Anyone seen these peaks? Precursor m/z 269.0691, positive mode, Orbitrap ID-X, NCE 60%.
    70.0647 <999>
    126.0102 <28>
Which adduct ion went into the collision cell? [M+H]+
Possible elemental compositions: C7H10F2N4O5 (-0.4 ppm), C11H5FN8 (-1.1 ppm), C12H13ClN2O3 (+1.3 ppm), C11H13N2O4P (+2.0 ppm); 16 CHNOPSFCl formulas within 5 ppm
Chemical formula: C12H13ClN2O3
Is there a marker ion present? 70.0647 = pyrrolinium (proline/pyrrolidine immonium)
Resolved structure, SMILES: O=C(O)C1CCCN1C(=O)Nc1cccc(Cl)c1
